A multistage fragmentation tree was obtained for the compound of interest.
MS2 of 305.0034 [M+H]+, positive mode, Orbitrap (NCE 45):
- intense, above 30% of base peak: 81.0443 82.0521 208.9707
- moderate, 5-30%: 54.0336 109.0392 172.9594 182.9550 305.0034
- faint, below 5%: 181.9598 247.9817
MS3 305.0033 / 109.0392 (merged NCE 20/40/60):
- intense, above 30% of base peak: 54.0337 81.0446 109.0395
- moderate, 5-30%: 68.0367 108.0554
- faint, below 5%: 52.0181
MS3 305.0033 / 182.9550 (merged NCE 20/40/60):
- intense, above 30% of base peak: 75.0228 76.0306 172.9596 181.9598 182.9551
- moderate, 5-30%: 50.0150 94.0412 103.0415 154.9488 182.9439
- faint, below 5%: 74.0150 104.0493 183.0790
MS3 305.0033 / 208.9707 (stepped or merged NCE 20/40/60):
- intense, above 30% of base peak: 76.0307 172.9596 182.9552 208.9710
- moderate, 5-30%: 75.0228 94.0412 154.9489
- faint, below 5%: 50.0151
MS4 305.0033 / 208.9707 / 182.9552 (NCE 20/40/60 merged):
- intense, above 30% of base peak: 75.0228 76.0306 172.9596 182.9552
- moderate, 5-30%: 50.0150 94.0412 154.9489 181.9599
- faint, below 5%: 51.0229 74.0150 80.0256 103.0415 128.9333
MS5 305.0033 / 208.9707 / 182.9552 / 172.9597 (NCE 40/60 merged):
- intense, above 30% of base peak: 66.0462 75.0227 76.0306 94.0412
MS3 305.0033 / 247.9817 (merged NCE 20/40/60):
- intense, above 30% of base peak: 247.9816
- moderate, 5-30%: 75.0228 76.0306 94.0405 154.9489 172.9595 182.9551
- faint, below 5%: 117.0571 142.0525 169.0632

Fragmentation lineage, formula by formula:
C12H10BrN4O+, minus C4H4N2O gives C8H6BrN2+, minus C2H2 gives C6H4BrN2+
Question: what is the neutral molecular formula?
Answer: C12H9BrN4O
Question: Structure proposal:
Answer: Brc1cccc(-c2noc(Cn3ccnc3)n2)c1
